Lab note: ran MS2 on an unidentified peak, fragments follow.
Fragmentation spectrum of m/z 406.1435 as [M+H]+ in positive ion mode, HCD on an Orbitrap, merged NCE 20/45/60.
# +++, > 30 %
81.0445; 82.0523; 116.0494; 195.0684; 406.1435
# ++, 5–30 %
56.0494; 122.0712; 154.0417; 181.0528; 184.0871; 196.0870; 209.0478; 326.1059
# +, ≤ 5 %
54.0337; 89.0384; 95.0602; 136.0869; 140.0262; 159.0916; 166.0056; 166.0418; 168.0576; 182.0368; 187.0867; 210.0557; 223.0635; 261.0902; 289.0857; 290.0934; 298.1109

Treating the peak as [M+H]+ leaves a neutral of 406.1435 - 1.0073 = 405.1362 Da.
Formula: C22H20ClN5O, +1.4 ppm, RDBE 15 (one of 70 candidates at 5 ppm).
MS2 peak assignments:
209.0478 C10H10ClN2O+, loss of C12H11N3
195.0684 C10H12ClN2+, loss of C12H9N3O
116.0494 C8H6N+, loss of C14H15ClN4O
82.0523 C4H6N2+, loss of C18H15ClN3O
81.0445 C4H5N2+, loss of C18H16ClN3O
The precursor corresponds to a C22H20ClN5O species with structure c1ncn(Cc2ccc(C#N)cc2)c1CN1CCN(c2cccc(Cl)c2)C(=O)C1.
